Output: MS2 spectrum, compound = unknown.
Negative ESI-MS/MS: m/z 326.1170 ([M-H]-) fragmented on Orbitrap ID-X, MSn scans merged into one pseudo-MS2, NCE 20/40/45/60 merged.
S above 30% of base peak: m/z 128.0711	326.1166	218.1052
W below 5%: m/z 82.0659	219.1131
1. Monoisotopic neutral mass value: 327.1253
2. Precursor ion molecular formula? C14H20N3O4S-
3. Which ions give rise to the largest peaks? 218.1052 C12H14N2O2-; 128.0711 C6H10NO2-
4. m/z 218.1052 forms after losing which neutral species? C2H6NO2S
5. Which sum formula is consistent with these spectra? C14H21N3O4S
6. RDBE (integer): 6
7. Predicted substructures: aniline nitrogen, sulfonamide, carbamate, benzene ring, piperidine
8. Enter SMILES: CN(C)S(=O)(=O)Nc1cccc(OC(=O)N2CCCCC2)c1
